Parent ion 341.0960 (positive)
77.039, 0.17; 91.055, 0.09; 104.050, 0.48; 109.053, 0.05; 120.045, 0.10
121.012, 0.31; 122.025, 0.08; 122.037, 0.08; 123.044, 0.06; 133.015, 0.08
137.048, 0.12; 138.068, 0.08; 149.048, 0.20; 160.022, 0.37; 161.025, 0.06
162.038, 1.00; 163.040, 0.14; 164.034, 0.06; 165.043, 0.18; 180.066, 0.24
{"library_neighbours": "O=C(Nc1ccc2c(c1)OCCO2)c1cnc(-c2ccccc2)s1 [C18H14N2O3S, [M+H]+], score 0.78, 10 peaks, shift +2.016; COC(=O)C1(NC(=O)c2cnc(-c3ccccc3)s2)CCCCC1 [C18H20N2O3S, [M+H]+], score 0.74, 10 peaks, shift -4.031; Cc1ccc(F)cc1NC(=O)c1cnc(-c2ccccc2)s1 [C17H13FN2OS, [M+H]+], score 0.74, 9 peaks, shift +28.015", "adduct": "[M+H]+", "formula": "C18H16N2O3S", "groups": "amide; methoxy; benzene ring; thiazole", "smiles": "COc1cc(NC(=O)c2cnc(-c3ccccc3)s2)cc(OC)c1", "instrument": "Bruker timsTOF Pro 2", "collision_energy": "60 eV", "ccs": "181.8"}
